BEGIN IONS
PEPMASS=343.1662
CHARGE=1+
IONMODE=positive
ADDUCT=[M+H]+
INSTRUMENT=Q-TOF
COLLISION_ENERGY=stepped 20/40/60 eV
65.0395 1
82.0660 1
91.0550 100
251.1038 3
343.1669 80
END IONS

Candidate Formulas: C19H22N2O4 (+2.8 ppm), C14H23ClN6O2 (+5.3 ppm), C13H31N2O2PS2 (+7.2 ppm); 57 CHNOPSFCl formulas within 10 ppm
Formula: C19H22N2O4
Neutral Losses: C7H8 (toluene) to 251.1038
Smiles: COc1coc(C(=O)NC2CN(Cc3ccccc3)CC2C)cc1=O
